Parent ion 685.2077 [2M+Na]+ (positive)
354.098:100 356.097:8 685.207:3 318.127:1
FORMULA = C14H21NO6S
INSTRUMENT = Bruker timsTOF Pro 2
COLLISION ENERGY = 20 eV
CCS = 243.5
